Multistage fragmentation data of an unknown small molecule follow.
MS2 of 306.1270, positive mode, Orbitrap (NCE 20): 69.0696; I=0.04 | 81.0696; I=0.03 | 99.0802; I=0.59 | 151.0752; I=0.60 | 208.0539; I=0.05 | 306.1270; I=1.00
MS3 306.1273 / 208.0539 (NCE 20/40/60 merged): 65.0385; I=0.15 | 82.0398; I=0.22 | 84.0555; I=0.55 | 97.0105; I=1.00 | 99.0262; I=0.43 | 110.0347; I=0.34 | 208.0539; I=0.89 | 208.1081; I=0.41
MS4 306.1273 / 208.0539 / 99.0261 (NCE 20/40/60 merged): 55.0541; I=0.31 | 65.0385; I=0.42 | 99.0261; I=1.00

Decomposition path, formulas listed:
C15H20N3O2S+, minus C6H10O gives C9H10N3OS+, minus C4H3N3O gives C5H7S+
1. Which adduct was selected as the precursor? [M+H]+
2. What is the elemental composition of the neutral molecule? C15H19N3O2S
3. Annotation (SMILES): O=C(Cc1cccs1)Nc1cnn(CC2CCOCC2)c1
